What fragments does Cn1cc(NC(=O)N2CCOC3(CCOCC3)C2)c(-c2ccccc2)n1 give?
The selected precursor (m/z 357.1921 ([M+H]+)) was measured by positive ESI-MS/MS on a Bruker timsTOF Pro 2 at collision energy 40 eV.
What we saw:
97.0657(0.03);158.1186(0.03);159.0563(0.03);182.0725(0.23);183.0680(0.04);200.0826(1.00)
